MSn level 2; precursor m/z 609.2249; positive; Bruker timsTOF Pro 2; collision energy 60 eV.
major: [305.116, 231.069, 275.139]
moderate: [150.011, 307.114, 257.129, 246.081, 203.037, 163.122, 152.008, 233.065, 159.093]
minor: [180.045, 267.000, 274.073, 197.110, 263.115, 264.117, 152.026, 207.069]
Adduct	[2M+H]+
Formula	C15H17ClN4O
Precursor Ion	C30H35Cl2N8O2+
Fragments	305.116 C15H18ClN4O+; 231.069 C13H12ClN2+; 203.037 C11H8ClN2+; 150.011 C8H5ClN+
Smiles	CN1C(=O)NC2CN(Cc3ccc(Cl)cc3C#N)CCC21
